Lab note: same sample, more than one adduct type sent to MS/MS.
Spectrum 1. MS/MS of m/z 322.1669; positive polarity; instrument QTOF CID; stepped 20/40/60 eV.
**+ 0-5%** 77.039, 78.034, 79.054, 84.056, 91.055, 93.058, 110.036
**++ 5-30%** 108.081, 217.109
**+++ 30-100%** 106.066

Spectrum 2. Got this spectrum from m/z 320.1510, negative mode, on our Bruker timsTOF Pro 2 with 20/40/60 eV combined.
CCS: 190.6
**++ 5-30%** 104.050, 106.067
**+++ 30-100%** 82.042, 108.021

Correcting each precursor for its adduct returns 321.1596 from 322.1669 as [M+H]+; 321.1583 from 320.1510 as [M-H]-.
Question: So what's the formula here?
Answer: C18H19N5O
Question: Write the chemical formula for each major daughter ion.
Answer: from the [M+H]+ precursor, 217.109 C11H13N4O+, 108.081 C7H10N+, 106.066 C7H8N+, 77.039 C6H5+
Question: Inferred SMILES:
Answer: Cc1ccc(NC(=O)Nc2ccn(CCc3ccncc3)n2)cc1
Question: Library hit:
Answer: 1-(4-methylphenyl)-3-{1-[2-(pyridin-4-yl)ethyl]-1H-pyrazol-3-yl}urea
